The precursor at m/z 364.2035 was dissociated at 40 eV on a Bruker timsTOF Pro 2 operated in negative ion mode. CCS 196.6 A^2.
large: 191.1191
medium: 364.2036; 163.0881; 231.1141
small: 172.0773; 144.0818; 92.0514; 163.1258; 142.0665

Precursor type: [M-H]-. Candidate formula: C22H27N3O2. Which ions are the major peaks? 231.1141 C13H15N2O2-, 191.1191 C11H15N2O-, 172.0773 C11H10NO-, 163.0881 C9H11N2O-. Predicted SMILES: CCN(CC)C(=O)c1cccc(NC(=O)CN2c3ccccc3CC2C)c1. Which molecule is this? N,N-diethyl-3-[2-(2-methyl-2,3-dihydro-1H-indol-1-yl)acetamido]benzamide.
